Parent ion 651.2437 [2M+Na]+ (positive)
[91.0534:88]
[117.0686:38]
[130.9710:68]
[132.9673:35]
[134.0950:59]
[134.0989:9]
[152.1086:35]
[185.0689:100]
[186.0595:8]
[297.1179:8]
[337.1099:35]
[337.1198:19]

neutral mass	314.1267
formula	C17H18N2O4
precursor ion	C34H36N4NaO8+
fragments	185.0689 C9H10N2NaO+; 91.0534 C7H7+
name	6-[(5-cyano-2-ethoxyphenyl)carbamoyl]cyclohex-3-ene-1-carboxylic acid
smiles	CCOc1ccc(C#N)cc1NC(=O)C1CC=CCC1C(=O)O
instrument	Bruker timsTOF Pro 2
collision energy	60 eV
ccs	247.1
